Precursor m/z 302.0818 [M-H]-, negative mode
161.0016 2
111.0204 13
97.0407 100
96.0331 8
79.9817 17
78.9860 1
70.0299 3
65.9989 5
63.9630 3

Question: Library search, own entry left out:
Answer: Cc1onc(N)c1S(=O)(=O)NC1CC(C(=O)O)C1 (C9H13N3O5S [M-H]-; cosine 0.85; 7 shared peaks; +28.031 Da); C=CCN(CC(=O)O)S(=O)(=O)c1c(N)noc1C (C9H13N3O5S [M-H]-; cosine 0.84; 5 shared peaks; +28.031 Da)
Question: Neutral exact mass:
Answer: 303.0889
Question: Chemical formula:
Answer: C11H17N3O5S
Question: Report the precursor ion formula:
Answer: C11H16N3O5S-
Question: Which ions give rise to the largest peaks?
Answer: 97.0407 C4H5N2O-; 96.0331 C4H4N2O-; 79.9817 H2NO2S-; 70.0299 C3H4NO-; 65.9989 C3NO-; 63.9630 O2S-
Question: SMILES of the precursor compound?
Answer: Cc1onc(N)c1S(=O)(=O)N1CCCC1(CC)C(=O)O
Question: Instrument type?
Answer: Bruker timsTOF Pro 2
Question: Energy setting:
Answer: 60 eV
Question: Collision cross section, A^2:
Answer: 161.2
